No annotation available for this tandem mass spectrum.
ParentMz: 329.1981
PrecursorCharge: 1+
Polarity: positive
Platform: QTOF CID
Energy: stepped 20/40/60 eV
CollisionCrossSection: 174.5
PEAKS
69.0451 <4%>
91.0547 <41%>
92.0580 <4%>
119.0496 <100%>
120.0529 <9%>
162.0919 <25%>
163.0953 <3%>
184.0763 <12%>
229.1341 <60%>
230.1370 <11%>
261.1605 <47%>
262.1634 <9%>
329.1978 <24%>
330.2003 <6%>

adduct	[M+H]+
neutral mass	328.1899
precursor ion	C18H25N4O2+
formula	C18H24N4O2
smiles	C1(c2ncc[nH]2)CC(OC)CN1Cc1cccc(C(=O)N(C)C)c1
name	3-{[(4R)-2-(1H-imidazol-2-yl)-4-methoxypyrrolidin-1-yl]methyl}-N,N-dimethylbenzamide
